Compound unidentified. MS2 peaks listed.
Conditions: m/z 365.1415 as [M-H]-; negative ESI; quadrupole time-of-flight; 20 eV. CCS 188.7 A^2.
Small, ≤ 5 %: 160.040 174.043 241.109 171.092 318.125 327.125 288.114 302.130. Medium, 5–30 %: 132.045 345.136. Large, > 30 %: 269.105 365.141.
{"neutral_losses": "FH (hydrogen fluoride) to 345.136", "formula": "C20H19FN4O2", "smiles": "Cc1nccn1-c1ccccc1CNC(=O)CNC(=O)c1ccccc1F", "name": "2-[(2-fluorophenyl)formamido]-N-{[2-(2-methyl-1H-imidazol-1-yl)phenyl]methyl}acetamide"}
